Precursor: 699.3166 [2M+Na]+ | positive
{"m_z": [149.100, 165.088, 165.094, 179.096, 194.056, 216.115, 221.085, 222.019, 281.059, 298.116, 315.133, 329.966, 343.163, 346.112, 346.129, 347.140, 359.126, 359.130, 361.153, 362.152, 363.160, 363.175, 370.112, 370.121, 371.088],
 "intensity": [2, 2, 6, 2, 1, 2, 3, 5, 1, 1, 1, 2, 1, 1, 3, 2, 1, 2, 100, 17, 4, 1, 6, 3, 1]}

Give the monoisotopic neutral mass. 338.1630. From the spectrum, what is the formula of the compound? C20H22N2O3. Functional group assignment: amide, methoxy, nitrile, benzene ring. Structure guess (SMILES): COc1ccc(OC)c(C(C)NC(=O)CCc2ccc(C#N)cc2)c1. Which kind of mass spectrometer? Bruker timsTOF Pro 2. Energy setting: 60 eV. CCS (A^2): 251.2.
